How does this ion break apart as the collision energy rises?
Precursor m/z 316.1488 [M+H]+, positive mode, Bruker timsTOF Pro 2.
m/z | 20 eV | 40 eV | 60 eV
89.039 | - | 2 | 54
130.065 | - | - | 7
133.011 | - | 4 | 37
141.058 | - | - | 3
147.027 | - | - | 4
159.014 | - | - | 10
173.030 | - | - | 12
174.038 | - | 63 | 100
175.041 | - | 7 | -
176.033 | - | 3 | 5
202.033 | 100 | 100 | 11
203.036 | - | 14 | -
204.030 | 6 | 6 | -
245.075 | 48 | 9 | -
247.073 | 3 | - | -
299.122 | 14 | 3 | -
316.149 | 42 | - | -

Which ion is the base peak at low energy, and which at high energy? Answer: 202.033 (C11H8NOS+) and 174.038 (C10H8NS+), respectively.
{"formula": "C17H21N3OS", "smiles": "Cc1nc(-c2ccc(C(=O)N3CCNC(C)(C)C3)cc2)cs1", "name": "3,3-dimethyl-1-[4-(2-methyl-1,3-thiazol-4-yl)benzoyl]piperazine"}
